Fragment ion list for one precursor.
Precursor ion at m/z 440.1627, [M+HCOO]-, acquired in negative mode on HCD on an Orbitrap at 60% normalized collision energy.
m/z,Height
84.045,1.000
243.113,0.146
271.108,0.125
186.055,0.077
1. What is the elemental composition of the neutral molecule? C22H22FN3O3
2. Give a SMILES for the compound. O=C(Nc1ccc(CN2CCCC2=O)cc1)C1CC(=O)N(c2ccccc2F)C1
